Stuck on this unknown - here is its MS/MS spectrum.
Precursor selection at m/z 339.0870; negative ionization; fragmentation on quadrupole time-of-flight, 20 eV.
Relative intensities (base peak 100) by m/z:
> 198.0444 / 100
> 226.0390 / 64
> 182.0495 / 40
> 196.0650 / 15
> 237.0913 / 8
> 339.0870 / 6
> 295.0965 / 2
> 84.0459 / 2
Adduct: [M-H]-
Formula: C14H17ClN4O4
Smiles: O=C(O)C1COCCN1C(=O)c1nc(N2CCCC2)ncc1Cl
